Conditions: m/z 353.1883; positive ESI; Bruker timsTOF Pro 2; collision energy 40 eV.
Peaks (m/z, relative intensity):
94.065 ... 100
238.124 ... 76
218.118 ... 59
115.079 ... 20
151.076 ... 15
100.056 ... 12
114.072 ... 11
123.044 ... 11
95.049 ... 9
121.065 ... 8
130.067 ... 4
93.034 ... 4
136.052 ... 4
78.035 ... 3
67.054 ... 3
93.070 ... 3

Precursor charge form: [M+H]+. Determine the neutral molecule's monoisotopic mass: 352.1798. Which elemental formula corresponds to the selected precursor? C18H26FN2O4+. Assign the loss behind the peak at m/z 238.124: C5H9NO2. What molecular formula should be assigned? C18H25FN2O4. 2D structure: COc1ccccc1OCCN1CC(F)CC1C(=O)N1CCOCC1.
